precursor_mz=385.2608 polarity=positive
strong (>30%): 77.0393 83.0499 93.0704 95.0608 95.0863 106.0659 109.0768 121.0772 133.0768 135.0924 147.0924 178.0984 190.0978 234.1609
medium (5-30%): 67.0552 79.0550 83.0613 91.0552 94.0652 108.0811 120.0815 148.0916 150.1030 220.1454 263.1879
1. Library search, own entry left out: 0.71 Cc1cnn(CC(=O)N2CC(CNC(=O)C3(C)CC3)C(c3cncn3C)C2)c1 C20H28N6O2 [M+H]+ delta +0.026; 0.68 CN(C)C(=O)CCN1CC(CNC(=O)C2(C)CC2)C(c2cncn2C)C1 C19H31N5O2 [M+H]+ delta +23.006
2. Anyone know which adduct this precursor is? [M+H]+
3. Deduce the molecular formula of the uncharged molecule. C22H32N4O2
4. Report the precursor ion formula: C22H33N4O2+
5. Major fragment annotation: 178.0984 C9H12N3O+; 147.0924 C9H11N2+; 135.0924 C8H11N2+; 133.0768 C8H9N2+; 121.0772 C7H9N2+; 95.0863 C7H11+; 95.0608 C5H7N2+; 83.0499 C5H7O+
6. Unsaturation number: 9
7. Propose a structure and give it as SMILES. Cn1cncc1C1CN(C(=O)C(C2CC2)C2CC2)CC1CNC(=O)C1(C)CC1
8. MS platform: Bruker timsTOF Pro 2
9. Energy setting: 60 eV
10. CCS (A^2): 201.4
